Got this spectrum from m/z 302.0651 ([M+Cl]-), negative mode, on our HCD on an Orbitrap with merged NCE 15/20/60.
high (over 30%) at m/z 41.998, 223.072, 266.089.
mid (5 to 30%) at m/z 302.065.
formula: C10H13N5O4
fragments: 266.089 C10H12N5O4-; 223.072 C10H11N2O4-; 41.998 CNO-
class: Pyrimidine nucleosides / Pyrimidine 2,3-dideoxyribonucleosides
smiles: Cc1cn(C2CC(N=[N+]=[N-])C(CO)O2)c(=O)[nH]c1=O
name: zidovudine [azt]
